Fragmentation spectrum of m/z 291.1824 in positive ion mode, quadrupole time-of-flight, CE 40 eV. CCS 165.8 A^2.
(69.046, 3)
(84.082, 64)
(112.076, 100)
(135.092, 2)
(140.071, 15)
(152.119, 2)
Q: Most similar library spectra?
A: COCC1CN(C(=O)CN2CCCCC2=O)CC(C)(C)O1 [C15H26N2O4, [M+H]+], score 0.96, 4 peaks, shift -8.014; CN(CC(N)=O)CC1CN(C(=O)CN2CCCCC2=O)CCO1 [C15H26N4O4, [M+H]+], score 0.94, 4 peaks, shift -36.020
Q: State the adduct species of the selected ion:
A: [M+H]+
Q: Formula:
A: C15H22N4O2
Q: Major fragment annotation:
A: 140.071 C7H10NO2+; 112.076 C6H10NO+; 84.082 C5H10N+; 69.046 C3H5N2+
Q: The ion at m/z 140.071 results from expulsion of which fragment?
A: C8H13N3
Q: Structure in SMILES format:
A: O=C1CCCCN1CC(=O)N1CCCCC1c1ncc[nH]1
